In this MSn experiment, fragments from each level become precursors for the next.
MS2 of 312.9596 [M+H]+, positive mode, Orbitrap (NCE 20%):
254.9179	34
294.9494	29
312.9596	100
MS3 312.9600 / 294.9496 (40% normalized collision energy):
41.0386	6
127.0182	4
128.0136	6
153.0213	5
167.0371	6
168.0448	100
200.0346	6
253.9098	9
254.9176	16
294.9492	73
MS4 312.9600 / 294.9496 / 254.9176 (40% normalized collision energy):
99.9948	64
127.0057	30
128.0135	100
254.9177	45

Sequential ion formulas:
C8H11ClIN2O+, minus H2O gives C8H9ClIN2+, minus C3H4 gives C5H5ClIN2+
1. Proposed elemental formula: C8H10ClIN2O
2. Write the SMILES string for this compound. Ic1cc(NC(C)CO)ncc1Cl
